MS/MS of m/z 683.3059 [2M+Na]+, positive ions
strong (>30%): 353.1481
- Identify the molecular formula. C18H22N2O4
- Elemental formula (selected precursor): C36H44N4NaO8+
- Determine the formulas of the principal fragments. 353.1481 C18H22N2NaO4+
- How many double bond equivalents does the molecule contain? 9
- Instrument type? Bruker timsTOF Pro 2
- CE: 40 eV
- CCS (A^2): 265.6
